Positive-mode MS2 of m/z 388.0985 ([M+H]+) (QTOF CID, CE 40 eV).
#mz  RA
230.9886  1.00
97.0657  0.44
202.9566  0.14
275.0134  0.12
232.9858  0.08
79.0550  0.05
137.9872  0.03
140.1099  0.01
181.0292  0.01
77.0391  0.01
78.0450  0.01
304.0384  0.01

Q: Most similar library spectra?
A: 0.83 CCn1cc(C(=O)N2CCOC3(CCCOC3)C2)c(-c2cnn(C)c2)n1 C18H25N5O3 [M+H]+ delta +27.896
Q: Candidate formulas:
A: C17H22ClNO5S (+1.3 ppm), C20H15F2NO5 (-1.6 ppm), C18H15ClFN5O2 (+3.6 ppm), C16H17N7OS2 (-6.1 ppm), C21H14ClN5O (+6.6 ppm); 153 CHNOPSFCl formulas within 10 ppm
Q: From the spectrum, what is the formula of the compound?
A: C17H22ClNO5S
Q: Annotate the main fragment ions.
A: 230.9886 C9H8ClO3S+, 202.9566 C7H4ClO3S+, 97.0657 C6H9O+
Q: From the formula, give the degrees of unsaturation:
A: 7
Q: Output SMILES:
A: CCS(=O)(=O)c1ccc(Cl)c(C(=O)N2CCOC3(CCCOC3)C2)c1
